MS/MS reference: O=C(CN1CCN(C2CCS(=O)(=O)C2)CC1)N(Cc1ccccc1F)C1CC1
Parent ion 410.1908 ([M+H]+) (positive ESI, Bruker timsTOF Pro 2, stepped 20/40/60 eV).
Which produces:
strong (>30%): 98.0843 153.1392 217.1010 410.1917
medium (5-30%): 82.0656 97.0765
weak (<5%): 70.0656 83.0607 96.0811 109.0453 110.0968 138.1160 174.0586 219.0979
